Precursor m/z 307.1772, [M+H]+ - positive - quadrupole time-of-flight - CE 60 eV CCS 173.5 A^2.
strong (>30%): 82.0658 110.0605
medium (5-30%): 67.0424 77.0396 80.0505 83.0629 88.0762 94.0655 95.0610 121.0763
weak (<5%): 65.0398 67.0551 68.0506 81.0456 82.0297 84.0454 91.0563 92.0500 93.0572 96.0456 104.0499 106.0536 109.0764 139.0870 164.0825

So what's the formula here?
C15H22N4O3
Candidate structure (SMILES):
N1(CCOC)CC(C(=O)N2CC(n3cc(C)cn3)C2)CC1=O
